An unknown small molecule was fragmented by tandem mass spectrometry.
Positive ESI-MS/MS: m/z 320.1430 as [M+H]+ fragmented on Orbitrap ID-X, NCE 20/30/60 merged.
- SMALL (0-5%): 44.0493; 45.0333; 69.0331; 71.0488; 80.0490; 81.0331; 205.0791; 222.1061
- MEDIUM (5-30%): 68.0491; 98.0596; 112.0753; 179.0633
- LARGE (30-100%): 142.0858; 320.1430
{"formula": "C16H21N3O2S", "smiles": "c1csc(-c2c(C)nn(CCNC(=O)C3CCOC3)c2C)c1"}
